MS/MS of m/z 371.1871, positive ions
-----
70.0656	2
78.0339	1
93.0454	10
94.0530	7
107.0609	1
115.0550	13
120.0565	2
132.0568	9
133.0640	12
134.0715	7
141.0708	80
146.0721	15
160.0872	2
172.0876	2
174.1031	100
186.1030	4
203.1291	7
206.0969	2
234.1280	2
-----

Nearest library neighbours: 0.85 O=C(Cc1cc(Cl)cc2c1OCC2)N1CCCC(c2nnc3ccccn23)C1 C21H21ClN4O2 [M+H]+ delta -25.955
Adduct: [M+H]+
What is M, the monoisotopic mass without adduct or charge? 370.1794
So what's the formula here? C23H22N4O
Contained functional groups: amide; benzene ring; pyridine; piperidine
Write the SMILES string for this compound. O=C(Cc1cccc2ccccc12)N1CCCC(c2nnc3ccccn23)C1
What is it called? 2-(naphthalen-1-yl)-1-(3-{[1,2,4]triazolo[4,3-a]pyridin-3-yl}piperidin-1-yl)ethan-1-one
Instrument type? Bruker timsTOF Pro 2
Which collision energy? 60 eV
Collision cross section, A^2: 174.5
